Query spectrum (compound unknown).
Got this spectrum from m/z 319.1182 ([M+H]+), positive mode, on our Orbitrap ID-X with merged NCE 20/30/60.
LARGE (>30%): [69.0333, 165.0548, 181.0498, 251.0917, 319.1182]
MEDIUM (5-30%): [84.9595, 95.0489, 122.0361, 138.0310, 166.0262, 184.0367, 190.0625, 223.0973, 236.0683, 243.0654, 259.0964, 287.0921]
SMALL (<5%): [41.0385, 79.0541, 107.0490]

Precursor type [M+H]+; M(neutral) = 319.1182 - 1.0073 = 318.1109 Da.
My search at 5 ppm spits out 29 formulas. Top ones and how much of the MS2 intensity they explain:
C10H18N6O4S -0.3 ppm, 99%
C17H18O6 +1.8 ppm, 99%
C15H20F2O3S +2.5 ppm, 99%
C12H19ClN4O4 +4.5 ppm, 97%
Fragment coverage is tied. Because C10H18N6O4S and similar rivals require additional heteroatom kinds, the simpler C17H18O6 is chosen (+1.8 ppm; RDBE 9).
Top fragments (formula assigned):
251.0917 C13H15O5+, loss of C4H4O
190.0625 C11H10O3+, loss of C6H9O3
181.0498 C9H9O4+, loss of C8H10O2
165.0548 C9H9O3+, loss of C8H10O3
138.0310 C7H6O3+, loss of C10H13O3
122.0361 C7H6O2+, loss of C10H13O4
69.0333 C4H5O+, loss of C13H14O5
Observed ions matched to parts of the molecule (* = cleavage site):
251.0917 *C=C(OC)C1(*)Oc2cc(OC)cc(OC)c2C1=O
69.0333 *C(=O)CC(*)C
Identification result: Dechlorogriseofulvin (C17H18O6) with SMILES COC1=CC(=O)CC(C)C12Oc1cc(OC)cc(OC)c1C2=O.
Chemotaxonomic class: Organoheterocyclic compounds > Benzofurans
Anyone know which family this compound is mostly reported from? Trichocomaceae
